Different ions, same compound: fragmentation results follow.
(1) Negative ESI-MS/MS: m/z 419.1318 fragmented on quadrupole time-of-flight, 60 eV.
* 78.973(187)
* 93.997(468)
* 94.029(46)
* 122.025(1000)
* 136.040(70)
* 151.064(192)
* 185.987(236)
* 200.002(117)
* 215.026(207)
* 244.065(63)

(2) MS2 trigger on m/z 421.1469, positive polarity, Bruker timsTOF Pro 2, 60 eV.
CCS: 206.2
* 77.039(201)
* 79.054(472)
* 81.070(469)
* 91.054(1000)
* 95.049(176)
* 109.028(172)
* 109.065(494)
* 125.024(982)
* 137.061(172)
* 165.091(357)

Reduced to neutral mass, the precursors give 420.1391 from 419.1318 as [M-H]-; 420.1396 from 421.1469 as [M+H]+.
MolecularFormula: C17H28N2O6S2
What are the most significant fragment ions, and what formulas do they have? from the [M+H]+ precursor, 165.091 C10H13O2+, 109.065 C7H9O+, 91.054 C7H7+, 81.070 C6H9+, 79.054 C6H7+
Enter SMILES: S(C)(=O)(=O)NC1CCCCC1NS(=O)(=O)c1ccc(OCC)c(OCC)c1
